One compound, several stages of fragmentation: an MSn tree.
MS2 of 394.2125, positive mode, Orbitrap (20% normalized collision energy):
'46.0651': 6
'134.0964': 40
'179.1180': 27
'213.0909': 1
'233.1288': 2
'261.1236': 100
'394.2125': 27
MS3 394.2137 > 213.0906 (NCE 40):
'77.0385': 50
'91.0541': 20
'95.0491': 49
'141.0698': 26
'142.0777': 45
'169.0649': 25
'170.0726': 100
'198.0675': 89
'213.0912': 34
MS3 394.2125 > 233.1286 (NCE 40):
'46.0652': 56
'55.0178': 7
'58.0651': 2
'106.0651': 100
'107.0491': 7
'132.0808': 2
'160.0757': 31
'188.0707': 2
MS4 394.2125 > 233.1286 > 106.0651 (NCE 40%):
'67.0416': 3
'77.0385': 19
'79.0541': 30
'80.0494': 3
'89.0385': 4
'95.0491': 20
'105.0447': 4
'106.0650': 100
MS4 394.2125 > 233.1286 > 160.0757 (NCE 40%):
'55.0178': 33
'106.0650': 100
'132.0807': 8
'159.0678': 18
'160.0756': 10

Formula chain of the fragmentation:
C23H28N3O3+ -(C10H11NO)-> C13H17N2O2+ -(C6H9NO2)-> C7H8N+
C23H28N3O3+ -(C10H11NO)-> C13H17N2O2+ -(C3H7NO)-> C10H10NO+
Which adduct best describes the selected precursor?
[M+H]+
Write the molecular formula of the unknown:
C23H27N3O3
Structure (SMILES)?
CCc1ccccc1N1CC(C(=O)Nc2ccc(CC(=O)N(C)C)cc2)CC1=O
